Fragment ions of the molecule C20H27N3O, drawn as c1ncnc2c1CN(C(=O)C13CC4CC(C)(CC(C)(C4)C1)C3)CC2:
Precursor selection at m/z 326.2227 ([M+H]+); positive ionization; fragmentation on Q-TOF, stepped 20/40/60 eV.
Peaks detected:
326.2235 (999), 163.1492 (539), 107.0865 (461), 91.0550 (101), 93.0706 (69), 121.1022 (67), 308.2122 (46), 105.0708 (40), 95.0864 (37), 135.1177 (29), 81.0704 (29), 79.0548 (25)
Collision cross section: 187.9
